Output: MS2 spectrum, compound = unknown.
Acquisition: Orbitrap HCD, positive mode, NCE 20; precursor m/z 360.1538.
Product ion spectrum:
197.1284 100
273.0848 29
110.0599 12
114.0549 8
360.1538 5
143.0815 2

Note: [M+H]+ assumed; M = 360.1538 - 1.0073 = 359.1465 Da.
Mass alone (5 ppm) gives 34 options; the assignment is C16H20F3N3O3, error +2.4 ppm, RDBE 7.
Diagnostic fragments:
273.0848 C12H12F3N2O2+, loss of morpholine (C4H9NO)
197.1284 C10H17N2O2+, loss of C6H4F3NO
114.0549 C5H8NO2+, loss of C11H13F3N2O
110.0599 C6H8NO+, loss of C10H13F3N2O2
These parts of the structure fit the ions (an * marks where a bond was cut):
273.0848 *C(=O)N1CCC(COc2cccc(C(F)(F)F)n2)C1
197.1284 *CC1CCN(C(=O)N2CCOCC2)C1
114.0549 *C(=O)N1CCOCC1
110.0599 *CC1CCN(C(*)=O)C1
Our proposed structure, O=C(N1CCOCC1)N1CCC(COc2cccc(C(F)(F)F)n2)C1, matches the formula C16H20F3N3O3.
